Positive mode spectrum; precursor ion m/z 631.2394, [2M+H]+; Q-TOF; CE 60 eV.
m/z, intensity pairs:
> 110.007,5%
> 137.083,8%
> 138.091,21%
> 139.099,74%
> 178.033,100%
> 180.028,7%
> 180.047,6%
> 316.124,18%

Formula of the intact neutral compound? C15H17N5OS
Detected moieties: tertiary amine; thiophene
Translate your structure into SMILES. C1CN(Cc2nc(-c3ccsc3)oc2C)Cc2nnc(C)n21
Known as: 5-methyl-4-({3-methyl-5H,6H,7H,8H-[1,2,4]triazolo[4,3-a]pyrazin-7-yl}methyl)-2-(thiophen-3-yl)-1,3-oxazole
